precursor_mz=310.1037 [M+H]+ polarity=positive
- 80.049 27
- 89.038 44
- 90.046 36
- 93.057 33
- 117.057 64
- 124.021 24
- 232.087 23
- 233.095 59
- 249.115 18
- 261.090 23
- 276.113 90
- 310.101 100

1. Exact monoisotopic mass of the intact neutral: 309.0977
2. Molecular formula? C16H14F3NO2
3. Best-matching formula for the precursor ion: C16H15F3NO2+
4. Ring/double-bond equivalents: 9
5. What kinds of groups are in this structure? secondary amine; benzene ring; trifluoromethyl
6. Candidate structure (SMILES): FC(F)(F)c1ccccc1CNCc1ccc2c(c1)OCO2
7. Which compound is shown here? 1-(1,3-benzodioxol-5-yl)-N-[2-(trifluoromethyl)benzyl]methanamine
8. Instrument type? Orbitrap ID-X, MSn scans merged into one pseudo-MS2
9. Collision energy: merged NCE 20/40/45/60
